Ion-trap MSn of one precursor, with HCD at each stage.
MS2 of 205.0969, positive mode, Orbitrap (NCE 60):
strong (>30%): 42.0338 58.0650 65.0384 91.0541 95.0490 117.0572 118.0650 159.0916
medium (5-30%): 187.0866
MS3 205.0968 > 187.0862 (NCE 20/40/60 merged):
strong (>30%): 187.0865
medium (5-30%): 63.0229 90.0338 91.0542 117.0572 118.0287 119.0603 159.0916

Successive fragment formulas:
C11H13N2O2+ -(H2O)-> C11H11N2O+
Which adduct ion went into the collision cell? [M+H]+
Molecular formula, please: C11H12N2O2
SMILES: CC1=NN(c2ccc(C(=O)O)cc2)CC1
